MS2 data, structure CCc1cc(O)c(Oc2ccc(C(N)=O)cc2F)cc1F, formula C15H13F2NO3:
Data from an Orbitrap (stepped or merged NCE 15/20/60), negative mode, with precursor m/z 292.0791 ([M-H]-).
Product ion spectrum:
| m/z | rel. int. | ion |
|---|---|---|
| 41.998 | 53 | CNO- |
| 272.072 | 100 | C15H11FNO3- |
